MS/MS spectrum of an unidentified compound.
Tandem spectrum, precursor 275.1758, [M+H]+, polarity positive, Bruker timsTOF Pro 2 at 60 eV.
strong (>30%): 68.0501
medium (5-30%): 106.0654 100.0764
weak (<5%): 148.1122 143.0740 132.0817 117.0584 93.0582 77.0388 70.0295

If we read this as [M+H]+, the neutral should be 275.1758 - 1.0073 = 274.1685 Da.
Within 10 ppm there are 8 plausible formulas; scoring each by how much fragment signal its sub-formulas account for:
C9H22N8S -1.1 ppm, 87%
C16H22N2O2 +1.4 ppm, 100%
C13H23FN2O3 -2.7 ppm, 85%
C9H19FN8O +7.1 ppm, 100%
Parsimony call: C16H22N2O2 (+1.4 ppm, RDBE 7) beats C9H19FN8O, which covers the fragments equally but needs more heteroatom kinds.
Subformula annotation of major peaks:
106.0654 C7H8N+, loss of C9H15NO2
100.0764 C5H10NO+, loss of C11H13NO
68.0501 C4H6N+, loss of C12H17NO2
The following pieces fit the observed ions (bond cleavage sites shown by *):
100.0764 *C1CC(OC)CN1
68.0501 *C1CNC(*)C1
The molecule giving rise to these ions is COC1CNC(C(=O)N2CC(C)(C)c3ccccc32)C1 (C16H22N2O2).
